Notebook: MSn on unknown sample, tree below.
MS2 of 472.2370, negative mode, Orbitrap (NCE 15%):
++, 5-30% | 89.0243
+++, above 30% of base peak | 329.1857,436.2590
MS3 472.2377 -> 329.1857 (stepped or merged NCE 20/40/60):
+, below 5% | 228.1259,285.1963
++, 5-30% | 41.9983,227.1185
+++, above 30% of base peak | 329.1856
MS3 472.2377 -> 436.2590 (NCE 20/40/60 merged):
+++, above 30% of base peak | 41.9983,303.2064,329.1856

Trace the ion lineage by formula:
C26H35ClN3O3- -(C7H10ClN)-> C19H25N2O3-
C26H35ClN3O3- -(ClH)-> C26H34N3O3-
Adduct	[M+Cl]-
Formula	C26H35N3O3
Smiles	Cc1ccc(NC(=O)Nc2cc(C3CC3C(=O)O)ccc2N(CC(C)C)CC(C)C)cc1
Name	IDO-IN-4
